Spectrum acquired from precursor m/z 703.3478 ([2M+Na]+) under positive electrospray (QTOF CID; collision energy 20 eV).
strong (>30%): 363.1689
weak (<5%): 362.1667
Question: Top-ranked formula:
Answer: C20H24N2O3
Question: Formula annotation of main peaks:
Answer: 363.1689 C20H24N2NaO3+
